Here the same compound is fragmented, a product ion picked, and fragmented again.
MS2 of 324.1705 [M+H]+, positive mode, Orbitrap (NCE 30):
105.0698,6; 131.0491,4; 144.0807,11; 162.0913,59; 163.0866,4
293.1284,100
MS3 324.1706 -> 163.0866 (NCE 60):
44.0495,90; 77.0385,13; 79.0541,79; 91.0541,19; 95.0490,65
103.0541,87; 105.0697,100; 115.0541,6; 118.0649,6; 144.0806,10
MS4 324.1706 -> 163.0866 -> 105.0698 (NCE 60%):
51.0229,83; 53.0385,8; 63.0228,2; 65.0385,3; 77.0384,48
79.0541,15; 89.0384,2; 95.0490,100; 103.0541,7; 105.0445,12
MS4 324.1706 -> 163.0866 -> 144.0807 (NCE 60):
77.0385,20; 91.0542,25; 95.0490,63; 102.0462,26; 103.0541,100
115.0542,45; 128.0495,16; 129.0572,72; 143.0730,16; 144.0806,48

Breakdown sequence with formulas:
C19H22N3O2+ -(C10H11NO)-> C9H11N2O+ -(CH2N2O)-> C8H9+
Formula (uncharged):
C19H21N3O2
Output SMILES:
CNCCc1ccccc1C(=O)Nc1ccc2c(c1)CCC(=O)N2
